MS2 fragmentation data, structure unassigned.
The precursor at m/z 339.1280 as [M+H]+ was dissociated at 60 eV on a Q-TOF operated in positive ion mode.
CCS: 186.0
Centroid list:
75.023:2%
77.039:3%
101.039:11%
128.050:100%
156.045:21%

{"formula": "C18H18N4OS", "smiles": "O=C(Nc1nc(C2CCNCC2)cs1)c1ccc2cccnc2c1"}
